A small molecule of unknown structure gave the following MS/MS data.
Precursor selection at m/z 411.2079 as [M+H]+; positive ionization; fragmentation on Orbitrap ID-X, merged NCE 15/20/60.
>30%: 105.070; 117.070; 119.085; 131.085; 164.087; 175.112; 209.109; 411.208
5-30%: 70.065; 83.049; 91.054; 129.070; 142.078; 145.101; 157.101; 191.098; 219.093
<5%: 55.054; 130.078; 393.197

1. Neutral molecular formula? C24H27FN2O3
2. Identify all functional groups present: amide; lactam; benzene ring; aryl fluoride
3. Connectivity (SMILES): C1CC(C(=O)NC2CCCN(c3ccccc3F)C2=O)(c2ccccc2C)CCO1
